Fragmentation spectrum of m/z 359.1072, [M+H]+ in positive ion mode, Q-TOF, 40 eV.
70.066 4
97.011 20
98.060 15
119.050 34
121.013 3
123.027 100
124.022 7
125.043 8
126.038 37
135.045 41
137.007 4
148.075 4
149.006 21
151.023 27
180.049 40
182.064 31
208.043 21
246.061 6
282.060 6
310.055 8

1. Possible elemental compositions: C11H24ClN4O3PS (+1.1 ppm), C18H18N2O4S (+3.3 ppm), C13H16ClF5N4 (+4.4 ppm), C11H12F6N6O (+6.3 ppm); 118 CHNOPSFCl formulas within 10 ppm
2. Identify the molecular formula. C18H18N2O4S
3. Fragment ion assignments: 180.049 C9H10NOS+, 135.045 C8H7O2+, 126.038 C6H8NS+, 123.027 C7H7S+, 119.050 C8H7O+
4. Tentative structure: CN1C(=O)CC(C(=O)NCc2cccc(C(=O)O)c2)C1c1cccs1
